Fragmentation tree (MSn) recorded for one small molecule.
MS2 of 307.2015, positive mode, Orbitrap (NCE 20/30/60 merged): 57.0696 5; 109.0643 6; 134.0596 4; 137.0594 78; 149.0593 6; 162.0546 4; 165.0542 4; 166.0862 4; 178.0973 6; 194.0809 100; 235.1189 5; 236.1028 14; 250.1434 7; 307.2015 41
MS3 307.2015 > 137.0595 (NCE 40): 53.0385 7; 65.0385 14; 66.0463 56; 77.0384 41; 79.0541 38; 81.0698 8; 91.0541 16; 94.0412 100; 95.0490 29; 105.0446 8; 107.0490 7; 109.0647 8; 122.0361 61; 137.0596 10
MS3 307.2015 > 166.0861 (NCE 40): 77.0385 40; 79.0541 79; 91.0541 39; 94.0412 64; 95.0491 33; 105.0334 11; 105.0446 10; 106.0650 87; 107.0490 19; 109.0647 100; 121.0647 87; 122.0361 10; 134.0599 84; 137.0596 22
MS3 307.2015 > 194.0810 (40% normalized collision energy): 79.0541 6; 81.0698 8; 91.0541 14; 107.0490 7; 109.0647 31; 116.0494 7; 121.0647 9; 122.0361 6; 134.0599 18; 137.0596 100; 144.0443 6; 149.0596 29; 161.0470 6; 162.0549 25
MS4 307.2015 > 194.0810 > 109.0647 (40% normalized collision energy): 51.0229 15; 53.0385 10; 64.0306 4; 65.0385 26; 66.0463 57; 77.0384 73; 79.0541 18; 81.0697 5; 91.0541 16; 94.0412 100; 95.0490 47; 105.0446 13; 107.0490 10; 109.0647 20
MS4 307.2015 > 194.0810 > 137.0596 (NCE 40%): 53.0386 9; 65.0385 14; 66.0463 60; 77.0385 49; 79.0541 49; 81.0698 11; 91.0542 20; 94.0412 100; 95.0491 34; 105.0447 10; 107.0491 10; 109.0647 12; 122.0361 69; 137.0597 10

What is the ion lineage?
C17H27N2O3+ -(C9H18N2O)-> C8H9O2+
C17H27N2O3+ -(C8H15NO)-> C9H12NO2+
C17H27N2O3+ -(C7H15N)-> C10H12NO3+ -(C3H3NO2)-> C7H9O+
C17H27N2O3+ -(C7H15N)-> C10H12NO3+ -(C2H3NO)-> C8H9O2+
Adduct	[M+H]+
Formula	C17H26N2O3
Smiles	COc1cccc(CNC2CC2)c1OCC(=O)NC(C)(C)C
